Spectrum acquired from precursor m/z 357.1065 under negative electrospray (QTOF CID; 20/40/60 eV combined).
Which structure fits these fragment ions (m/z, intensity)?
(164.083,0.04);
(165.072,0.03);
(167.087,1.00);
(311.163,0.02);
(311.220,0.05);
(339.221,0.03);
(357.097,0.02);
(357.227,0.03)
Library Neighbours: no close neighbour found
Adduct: [M-H]-
Formula: C22H18N2OS
Groups: amide, benzene ring, thiazole
Smiles: O=C(NCc1nc2ccccc2s1)C(c1ccccc1)c1ccccc1
Name: N-[(1,3-benzothiazol-2-yl)methyl]-2,2-diphenylacetamide
